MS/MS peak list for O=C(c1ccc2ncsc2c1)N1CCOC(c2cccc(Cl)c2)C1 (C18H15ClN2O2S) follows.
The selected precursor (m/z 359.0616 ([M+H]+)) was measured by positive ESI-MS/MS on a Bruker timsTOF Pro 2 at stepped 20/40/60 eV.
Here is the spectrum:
90.0347:24 134.0069:432[C7H4NS+] 162.0023:999[C8H4NOS+] 206.0278:35[C10H8NO2S+] 236.0536:25 272.0299:91 341.0518:32[C18H14ClN2OS+] 359.0626:464[C18H16ClN2O2S+]
CCS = 187.6
